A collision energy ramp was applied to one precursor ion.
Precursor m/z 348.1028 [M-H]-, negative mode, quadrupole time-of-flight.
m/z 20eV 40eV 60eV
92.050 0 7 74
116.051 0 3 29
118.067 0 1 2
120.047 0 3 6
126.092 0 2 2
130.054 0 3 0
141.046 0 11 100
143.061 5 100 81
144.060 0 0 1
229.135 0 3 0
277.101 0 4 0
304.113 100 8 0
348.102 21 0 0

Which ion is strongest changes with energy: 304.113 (C15H18N3O2S-) at the low end, 141.046 (C9H5N2-) at the high end.
Assign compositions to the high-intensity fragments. 304.113 C15H18N3O2S-, 143.061 C9H7N2-, 141.046 C9H5N2-. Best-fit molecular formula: C16H19N3O4S. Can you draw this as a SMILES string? O=C(O)CC1CCCCN1S(=O)(=O)c1cnn(-c2ccccc2)c1.
